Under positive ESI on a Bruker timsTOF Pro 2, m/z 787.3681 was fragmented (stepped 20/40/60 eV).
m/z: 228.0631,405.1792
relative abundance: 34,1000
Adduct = [2M+Na]+
Formula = C22H26N2O4
Fragments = 405.1792 C22H26N2NaO4+, 228.0631 C11H11NNaO3+
Smiles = COc1ccccc1C1CCN(C(=O)c2ccccc2OCC(=O)N(C)C)C1
